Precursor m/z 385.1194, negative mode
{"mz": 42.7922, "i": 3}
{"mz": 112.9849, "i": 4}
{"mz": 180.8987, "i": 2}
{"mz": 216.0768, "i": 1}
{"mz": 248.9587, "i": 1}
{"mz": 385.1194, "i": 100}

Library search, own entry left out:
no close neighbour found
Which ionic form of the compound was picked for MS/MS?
[M-H]-
Give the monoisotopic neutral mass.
386.1267
What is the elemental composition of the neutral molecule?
C23H18N2O4
Which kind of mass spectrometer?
Orbitrap ID-X
Energy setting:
NCE 20%
